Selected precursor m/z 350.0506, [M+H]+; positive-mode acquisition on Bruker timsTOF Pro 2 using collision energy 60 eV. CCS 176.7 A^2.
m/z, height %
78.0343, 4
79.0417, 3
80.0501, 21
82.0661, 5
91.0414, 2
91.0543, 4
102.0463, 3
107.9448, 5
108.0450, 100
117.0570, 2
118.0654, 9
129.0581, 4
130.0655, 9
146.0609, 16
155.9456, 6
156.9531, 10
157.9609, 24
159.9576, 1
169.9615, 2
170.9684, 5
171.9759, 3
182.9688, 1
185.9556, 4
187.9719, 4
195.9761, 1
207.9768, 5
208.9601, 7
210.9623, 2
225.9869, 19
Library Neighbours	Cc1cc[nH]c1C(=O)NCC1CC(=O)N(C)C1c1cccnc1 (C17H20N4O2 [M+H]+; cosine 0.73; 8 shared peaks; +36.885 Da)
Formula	C15H16BrN3O2
Precursor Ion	C15H17BrN3O2+
Rdbe	9
Groups	amide, pyridine, aryl bromide
Name	N-[(2R,3S)-2-(5-bromopyridin-3-yl)oxolan-3-yl]-1-methyl-1H-pyrrole-2-carboxamide
Smiles	Cn1cccc1C(=O)NC1CCOC1c1cncc(Br)c1
